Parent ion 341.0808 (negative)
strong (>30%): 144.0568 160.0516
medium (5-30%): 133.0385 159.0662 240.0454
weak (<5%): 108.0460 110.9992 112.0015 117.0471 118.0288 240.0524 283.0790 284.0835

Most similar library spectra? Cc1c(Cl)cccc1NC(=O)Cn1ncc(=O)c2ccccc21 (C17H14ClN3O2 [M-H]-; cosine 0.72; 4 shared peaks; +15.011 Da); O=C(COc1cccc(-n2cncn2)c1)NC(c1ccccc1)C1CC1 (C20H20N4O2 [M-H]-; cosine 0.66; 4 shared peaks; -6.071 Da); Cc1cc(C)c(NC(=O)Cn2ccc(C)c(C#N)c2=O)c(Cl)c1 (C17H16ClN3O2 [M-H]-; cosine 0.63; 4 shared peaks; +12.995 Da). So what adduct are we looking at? [M-H]-. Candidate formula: C17H15ClN4O2. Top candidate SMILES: O=C(COc1cccc(-n2cncn2)c1)NCc1ccc(Cl)cc1. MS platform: Bruker timsTOF Pro 2. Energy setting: 40 eV. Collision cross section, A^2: 184.3.
